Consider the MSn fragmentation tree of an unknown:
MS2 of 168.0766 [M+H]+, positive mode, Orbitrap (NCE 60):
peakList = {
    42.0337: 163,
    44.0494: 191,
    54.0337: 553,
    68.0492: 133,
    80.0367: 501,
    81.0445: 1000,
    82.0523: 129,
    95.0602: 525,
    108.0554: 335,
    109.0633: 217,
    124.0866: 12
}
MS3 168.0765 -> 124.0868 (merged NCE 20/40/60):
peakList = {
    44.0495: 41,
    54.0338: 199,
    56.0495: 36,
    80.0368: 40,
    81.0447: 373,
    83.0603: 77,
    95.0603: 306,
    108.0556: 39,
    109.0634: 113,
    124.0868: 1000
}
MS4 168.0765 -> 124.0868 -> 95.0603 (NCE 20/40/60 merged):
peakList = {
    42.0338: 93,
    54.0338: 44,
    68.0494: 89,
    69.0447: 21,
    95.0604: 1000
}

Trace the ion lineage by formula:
C7H10N3O2+ -(CO2)-> C6H10N3+ -(CH3N)-> C5H7N2+
- Predicted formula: C7H9N3O2
- Name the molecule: 2-[methyl(pyrazin-2-yl)amino]acetic acid
- Compound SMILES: CN(CC(=O)O)c1cnccn1
